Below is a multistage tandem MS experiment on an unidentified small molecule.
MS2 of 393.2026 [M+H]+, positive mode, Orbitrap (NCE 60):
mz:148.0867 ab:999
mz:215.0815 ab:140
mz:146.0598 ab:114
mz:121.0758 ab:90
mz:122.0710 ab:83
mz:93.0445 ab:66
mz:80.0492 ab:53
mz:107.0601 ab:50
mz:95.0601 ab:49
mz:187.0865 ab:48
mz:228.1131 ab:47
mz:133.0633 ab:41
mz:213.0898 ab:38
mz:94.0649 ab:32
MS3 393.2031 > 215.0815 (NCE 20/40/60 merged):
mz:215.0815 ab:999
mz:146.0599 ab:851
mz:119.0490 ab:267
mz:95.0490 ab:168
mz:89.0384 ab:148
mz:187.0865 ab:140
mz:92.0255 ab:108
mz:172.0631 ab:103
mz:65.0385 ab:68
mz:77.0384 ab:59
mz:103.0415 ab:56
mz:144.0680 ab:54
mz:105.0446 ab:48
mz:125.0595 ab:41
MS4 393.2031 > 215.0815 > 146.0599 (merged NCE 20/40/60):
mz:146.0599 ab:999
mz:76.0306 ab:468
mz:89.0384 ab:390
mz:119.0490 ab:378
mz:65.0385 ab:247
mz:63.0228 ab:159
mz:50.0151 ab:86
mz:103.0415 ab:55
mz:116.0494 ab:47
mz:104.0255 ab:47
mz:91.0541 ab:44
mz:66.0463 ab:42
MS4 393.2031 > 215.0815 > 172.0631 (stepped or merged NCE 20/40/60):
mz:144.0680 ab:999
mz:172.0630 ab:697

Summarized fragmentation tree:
C21H25N6O2+ -(C9H14N4)-> C12H11N2O2+ -(C2H3O)-> C10H8N2O+
{"formula": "C21H24N6O2", "smiles": "COc1cccc(-c2cc(C(=O)N(C)C3CN(c4ccc(C)nn4)C3)n(C)n2)c1"}
